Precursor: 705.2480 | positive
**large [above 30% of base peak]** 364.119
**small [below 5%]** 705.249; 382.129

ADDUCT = [2M+Na]+
FORMULA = C16H23NO5S
FRAGMENTS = 364.119 C16H23NNaO5S+
RDBE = 6
INSTRUMENT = Bruker timsTOF Pro 2
COLLISION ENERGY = stepped 20/40/60 eV
CCS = 266.1
